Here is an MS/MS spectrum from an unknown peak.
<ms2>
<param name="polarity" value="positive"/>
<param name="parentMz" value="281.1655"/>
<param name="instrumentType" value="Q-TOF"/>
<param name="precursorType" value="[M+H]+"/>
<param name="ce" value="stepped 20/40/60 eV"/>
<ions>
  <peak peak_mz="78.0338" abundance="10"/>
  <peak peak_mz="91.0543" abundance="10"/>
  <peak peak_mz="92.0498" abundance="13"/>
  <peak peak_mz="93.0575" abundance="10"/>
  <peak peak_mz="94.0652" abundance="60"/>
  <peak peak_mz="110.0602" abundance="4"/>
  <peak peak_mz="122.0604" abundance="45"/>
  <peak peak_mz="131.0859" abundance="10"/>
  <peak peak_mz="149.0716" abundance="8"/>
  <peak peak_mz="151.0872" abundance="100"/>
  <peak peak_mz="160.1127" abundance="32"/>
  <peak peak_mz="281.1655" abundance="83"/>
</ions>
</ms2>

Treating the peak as [M+H]+ leaves a neutral of 281.1655 - 1.0073 = 280.1582 Da.
My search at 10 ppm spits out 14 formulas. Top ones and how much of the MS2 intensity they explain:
C10H22ClFN6 +1.3 ppm, 65%
C15H21FN2O2 -1.7 ppm, 100%
C18H20N2O +2.4 ppm, 100%
C15H24N2OS -9.7 ppm, 100%
Fragment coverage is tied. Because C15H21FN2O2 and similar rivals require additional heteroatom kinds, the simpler C18H20N2O is chosen (+2.4 ppm; RDBE 10).
Can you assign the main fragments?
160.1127 C11H14N+, loss of C7H7NO
151.0872 C8H11N2O+, loss of C10H10
122.0604 C7H8NO+, loss of C11H13N
94.0652 C6H8N+, loss of C12H13NO
92.0498 C6H6N+, loss of C12H15NO
This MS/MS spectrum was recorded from Cc1ccc(C(=O)N(C)C2CCCc3ccccc32)cn1, which has the formula C18H20N2O.
